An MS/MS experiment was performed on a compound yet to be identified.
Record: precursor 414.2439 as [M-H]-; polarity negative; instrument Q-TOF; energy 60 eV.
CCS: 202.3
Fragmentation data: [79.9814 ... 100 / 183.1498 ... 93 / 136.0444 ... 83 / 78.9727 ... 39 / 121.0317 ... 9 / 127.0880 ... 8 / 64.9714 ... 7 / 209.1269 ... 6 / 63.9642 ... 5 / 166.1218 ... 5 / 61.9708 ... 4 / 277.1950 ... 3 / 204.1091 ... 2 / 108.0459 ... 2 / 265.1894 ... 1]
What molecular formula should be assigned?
C20H37N3O4S
Structure, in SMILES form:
O=S(=O)(CCCC)N1CCC(C(=O)NC(C)(C)C(=O)NCC2CCCC2)CC1
